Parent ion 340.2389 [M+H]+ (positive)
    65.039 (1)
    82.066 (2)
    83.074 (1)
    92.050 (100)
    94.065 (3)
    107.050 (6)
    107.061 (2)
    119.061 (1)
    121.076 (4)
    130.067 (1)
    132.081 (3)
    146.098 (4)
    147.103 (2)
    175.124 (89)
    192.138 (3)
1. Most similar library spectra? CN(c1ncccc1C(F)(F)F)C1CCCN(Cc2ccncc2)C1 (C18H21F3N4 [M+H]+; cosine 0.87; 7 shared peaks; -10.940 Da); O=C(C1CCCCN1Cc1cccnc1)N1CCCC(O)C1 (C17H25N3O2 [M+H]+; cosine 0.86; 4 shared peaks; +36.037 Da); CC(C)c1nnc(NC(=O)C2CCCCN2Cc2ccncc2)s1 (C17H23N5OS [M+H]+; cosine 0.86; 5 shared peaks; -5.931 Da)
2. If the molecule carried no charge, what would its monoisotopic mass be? 339.2311
3. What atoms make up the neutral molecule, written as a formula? C21H29N3O
4. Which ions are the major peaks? 175.124 C11H15N2+, 146.098 C10H12N+, 132.081 C9H10N+, 121.076 C7H9N2+, 107.050 C7H7O+, 92.050 C6H6N+
5. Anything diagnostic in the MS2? 107.050 = hydroxybenzyl
6. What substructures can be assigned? phenol, secondary amine, tertiary amine, benzene ring, pyridine, piperidine
7. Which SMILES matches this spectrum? CC(CCc1ccc(O)cc1)NC1CCN(Cc2cccnc2)CC1
8. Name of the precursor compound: 4-[3-({1-[(pyridin-3-yl)methyl]piperidin-4-yl}amino)butyl]phenol
9. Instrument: Bruker timsTOF Pro 2
10. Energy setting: 40 eV
11. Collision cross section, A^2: 176.8
